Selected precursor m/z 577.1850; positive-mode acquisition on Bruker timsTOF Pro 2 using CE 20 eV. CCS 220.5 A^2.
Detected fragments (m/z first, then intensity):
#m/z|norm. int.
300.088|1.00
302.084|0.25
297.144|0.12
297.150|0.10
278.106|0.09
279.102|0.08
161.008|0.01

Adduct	[2M+Na]+
Formula	C11H19NO5S
Fragments	300.088 C11H19NNaO5S+
